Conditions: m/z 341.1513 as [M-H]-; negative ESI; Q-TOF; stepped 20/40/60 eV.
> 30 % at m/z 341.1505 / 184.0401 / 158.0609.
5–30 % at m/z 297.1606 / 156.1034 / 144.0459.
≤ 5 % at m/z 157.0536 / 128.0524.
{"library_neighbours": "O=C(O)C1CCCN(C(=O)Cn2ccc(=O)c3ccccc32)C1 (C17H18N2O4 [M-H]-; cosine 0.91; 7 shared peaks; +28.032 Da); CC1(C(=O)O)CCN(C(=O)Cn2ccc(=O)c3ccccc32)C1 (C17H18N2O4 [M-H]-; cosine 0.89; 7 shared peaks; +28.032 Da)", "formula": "C19H22N2O4", "neutral_losses": "CO2 (carbon dioxide) to 297.1606", "groups": "carboxylic acid, amide, benzene ring, pyridine", "smiles": "O=C(O)CC1CCCN(C(=O)Cn2ccc(=O)c3ccccc32)CC1", "name": "2-{1-[2-(4-oxo-1,4-dihydroquinolin-1-yl)acetyl]azepan-4-yl}acetic acid"}
